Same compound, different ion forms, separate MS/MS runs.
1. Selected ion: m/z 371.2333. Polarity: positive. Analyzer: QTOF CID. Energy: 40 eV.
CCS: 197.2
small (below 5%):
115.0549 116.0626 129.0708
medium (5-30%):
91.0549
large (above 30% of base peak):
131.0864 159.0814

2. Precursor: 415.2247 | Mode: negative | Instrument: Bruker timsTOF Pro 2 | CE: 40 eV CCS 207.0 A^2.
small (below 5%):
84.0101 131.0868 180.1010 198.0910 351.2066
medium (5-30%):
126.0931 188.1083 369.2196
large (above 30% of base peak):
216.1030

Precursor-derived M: 370.2260 from 371.2333 as [M+H]+; 370.2265 from 415.2247 as [M+HCOO]-.
1. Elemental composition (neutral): C22H30N2O3
2. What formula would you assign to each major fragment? from the [M+HCOO]- precursor, 369.2196 C22H29N2O3-; 216.1030 C13H14NO2-; 188.1083 C12H14NO-; 131.0868 C10H11-; 126.0931 C7H12NO-
3. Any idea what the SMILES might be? O=C(CCC1CCC1)NC1CN(C(=O)c2cccc3c2CCCC3)CC1O
